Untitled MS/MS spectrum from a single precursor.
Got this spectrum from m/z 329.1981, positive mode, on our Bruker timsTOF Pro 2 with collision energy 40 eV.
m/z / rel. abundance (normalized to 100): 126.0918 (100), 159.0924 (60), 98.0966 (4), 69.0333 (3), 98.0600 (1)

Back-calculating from [M+H]+, 329.1981 - 1.0073 yields a neutral mass of 328.1908 Da.
Elemental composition C18H24N4O2 (+2.7 ppm, RDBE 9), picked from 29 formulas within 10 ppm.
Annotated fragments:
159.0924 C10H11N2+, loss of C8H14N2O2
126.0918 C7H12NO+, loss of C11H13N3O
98.0966 C6H12N+, loss of C12H13N3O2
69.0333 C4H5O+, loss of C14H20N4O
Structural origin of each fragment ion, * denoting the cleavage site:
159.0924 *Cc1nc2cccc(C)c2n1C
126.0918 *C(CC)N1CCCC1=O
The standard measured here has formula C18H24N4O2 and structure CCC(C(=O)NCc1nc2cccc(C)c2n1C)N1CCCC1=O.
